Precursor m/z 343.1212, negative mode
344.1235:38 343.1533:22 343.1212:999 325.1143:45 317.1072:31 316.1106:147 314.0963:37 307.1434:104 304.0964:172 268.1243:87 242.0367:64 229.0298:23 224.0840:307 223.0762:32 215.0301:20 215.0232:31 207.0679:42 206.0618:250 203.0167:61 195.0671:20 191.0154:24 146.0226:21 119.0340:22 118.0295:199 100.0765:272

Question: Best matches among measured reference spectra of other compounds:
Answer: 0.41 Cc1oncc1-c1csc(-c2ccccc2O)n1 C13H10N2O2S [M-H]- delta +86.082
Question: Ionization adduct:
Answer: [M-H]-
Question: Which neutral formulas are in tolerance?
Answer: C9H19ClF2N8O2 (-0.8 ppm), C19H21ClN2O2 (-2.0 ppm), C15H14F2N8 (-7.2 ppm); 71 CHNOPSFCl formulas within 10 ppm
Question: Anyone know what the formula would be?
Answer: C19H21ClN2O2
Question: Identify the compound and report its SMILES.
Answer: c1cc(CNC(=O)C(C)(C)C)cc(C(=O)N(CC#C)CC#C)c1Cl
Question: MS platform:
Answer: Bruker timsTOF Pro 2
Question: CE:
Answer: 20 eV
Question: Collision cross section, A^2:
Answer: 182.4
